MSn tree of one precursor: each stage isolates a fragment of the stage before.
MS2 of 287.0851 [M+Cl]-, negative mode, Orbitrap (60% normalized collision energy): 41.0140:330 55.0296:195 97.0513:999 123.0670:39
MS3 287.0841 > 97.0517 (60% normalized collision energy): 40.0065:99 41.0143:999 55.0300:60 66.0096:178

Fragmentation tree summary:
C10H16ClN6S- -(C7H11ClN2S)-> C3H5N4-
So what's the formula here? C10H16N6S
Compound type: Azoles / Imidazoles
Resolved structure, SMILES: CN=C(NC#N)NCCSCc1nc[nH]c1C
Name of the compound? cimetidine
